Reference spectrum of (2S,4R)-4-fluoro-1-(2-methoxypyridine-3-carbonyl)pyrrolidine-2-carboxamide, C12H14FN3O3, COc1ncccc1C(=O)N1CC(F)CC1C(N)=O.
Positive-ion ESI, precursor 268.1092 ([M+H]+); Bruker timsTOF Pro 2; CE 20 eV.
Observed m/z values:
122.024 4
130.067 3
136.040 100 C7H6NO2+
223.088 11 C11H12FN2O2+
250.099 3 C12H13FN3O2+
251.085 5 C12H12FN2O3+
268.110 7 C12H15FN3O3+
CCS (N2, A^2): 155.5
